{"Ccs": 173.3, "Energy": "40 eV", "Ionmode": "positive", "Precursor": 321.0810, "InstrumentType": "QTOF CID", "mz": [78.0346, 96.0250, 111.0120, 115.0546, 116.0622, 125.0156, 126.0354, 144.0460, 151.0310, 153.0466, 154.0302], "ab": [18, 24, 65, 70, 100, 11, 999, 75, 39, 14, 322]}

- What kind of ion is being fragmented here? [M+H]+
- Monoisotopic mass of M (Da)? 320.0728
- Major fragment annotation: 154.0302 C7H5FNO2+, 151.0310 C9H8Cl+, 126.0354 C6H5FNO+, 116.0622 C9H8+, 115.0546 C9H7+
- How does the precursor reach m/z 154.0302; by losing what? C9H10ClN
- Anyone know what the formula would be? C16H14ClFN2O2
- Deduced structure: COc1cnc(C(=O)N2CC(c3cccc(Cl)c3)C2)c(F)c1
